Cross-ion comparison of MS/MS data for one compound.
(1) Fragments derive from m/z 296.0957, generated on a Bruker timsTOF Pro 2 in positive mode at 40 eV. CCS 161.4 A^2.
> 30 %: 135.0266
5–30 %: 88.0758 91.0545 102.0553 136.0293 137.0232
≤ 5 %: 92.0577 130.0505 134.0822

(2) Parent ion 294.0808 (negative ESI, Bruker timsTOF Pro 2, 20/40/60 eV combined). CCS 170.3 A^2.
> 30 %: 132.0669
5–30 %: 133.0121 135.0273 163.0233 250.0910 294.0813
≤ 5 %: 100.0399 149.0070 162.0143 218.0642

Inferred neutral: 295.0884 from 296.0957 as [M+H]+, 295.0881 from 294.0808 as [M-H]-
Question: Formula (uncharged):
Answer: C14H17NO4S
Question: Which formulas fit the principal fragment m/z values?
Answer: from the [M-H]- precursor, 250.0910 C13H16NO2S-; 163.0233 C9H7OS-; 135.0273 C8H7S-; 133.0121 C8H5S-; 132.0669 C5H10NO3-
Question: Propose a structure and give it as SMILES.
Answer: C(=O)(O)CN(CCOC)C(=O)C1CSc2ccccc21
